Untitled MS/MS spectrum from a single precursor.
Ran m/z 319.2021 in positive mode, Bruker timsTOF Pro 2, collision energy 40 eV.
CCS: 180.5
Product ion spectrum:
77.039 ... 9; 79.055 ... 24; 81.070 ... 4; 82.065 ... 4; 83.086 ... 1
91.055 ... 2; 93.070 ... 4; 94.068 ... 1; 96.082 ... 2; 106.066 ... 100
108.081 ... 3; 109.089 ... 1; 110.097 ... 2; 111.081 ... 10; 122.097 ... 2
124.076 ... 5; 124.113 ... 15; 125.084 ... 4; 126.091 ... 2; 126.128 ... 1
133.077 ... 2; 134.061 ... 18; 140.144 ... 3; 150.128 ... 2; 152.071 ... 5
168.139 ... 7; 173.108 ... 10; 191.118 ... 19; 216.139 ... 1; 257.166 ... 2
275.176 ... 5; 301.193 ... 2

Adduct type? [M+H]+. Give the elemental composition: C18H26N2O3. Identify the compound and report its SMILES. CCc1cccc(C(=O)N2CC(C)OC3(CCOC(C)C3)C2)n1.
